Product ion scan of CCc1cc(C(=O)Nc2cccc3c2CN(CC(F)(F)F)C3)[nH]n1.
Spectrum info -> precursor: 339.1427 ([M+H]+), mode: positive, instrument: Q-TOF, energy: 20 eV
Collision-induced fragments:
STRONG [above 30% of base peak]: [123.056, 228.114, 339.144]
MEDIUM [5-30%]: [215.080, 217.096, 240.114, 337.128]
